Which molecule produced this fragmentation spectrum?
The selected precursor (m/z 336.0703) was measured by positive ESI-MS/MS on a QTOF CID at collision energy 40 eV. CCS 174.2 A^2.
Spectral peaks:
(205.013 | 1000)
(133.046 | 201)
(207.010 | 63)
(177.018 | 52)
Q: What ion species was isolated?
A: [M+H]+
Q: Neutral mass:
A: 335.0628
Q: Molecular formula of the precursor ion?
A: C16H15FNO4S+
Q: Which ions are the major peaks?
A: 207.010 C10H7O3S+, 205.013 C11H6FOS+, 177.018 C10H6FS+
Q: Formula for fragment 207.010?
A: C10H7O3S+
Q: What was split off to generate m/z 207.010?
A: C6H8FNO
Q: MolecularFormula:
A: C16H14FNO4S
Q: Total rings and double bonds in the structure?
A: 10
Q: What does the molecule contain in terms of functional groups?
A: carboxylic acid; amide; benzene ring; morpholine; thiophene; aryl fluoride
Q: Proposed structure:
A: O=C(O)C1CN(C(=O)c2ccc(-c3ccc(F)cc3)s2)CCO1
